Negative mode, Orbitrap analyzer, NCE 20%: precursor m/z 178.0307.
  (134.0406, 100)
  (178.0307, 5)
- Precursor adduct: [M-H]-
- Best-fit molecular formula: C9H6FNO2
- Formula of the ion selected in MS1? C9H5FNO2-
- Annotate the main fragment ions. 134.0406 C8H5FN-
- Precursor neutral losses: CO2 (carbon dioxide) to 134.0406
- Putative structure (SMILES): O=C(O)c1cc2cc(F)ccc2[nH]1
- Compound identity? 5-Fluoroindole-2-carboxylic acid
